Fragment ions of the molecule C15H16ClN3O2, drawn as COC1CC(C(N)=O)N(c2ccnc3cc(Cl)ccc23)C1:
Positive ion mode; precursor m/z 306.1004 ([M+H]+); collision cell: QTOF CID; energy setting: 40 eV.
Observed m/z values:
strong [> 30 %]: 203.038 [C11H8ClN2+]; 204.045; 235.064 [C12H12ClN2O+] | medium [5–30 %]: 163.019; 169.076 [C11H9N2+]; 177.035; 191.038 [C10H8ClN2+]; 231.067 [C13H12ClN2+]; 306.102 [C15H17ClN3O2+]
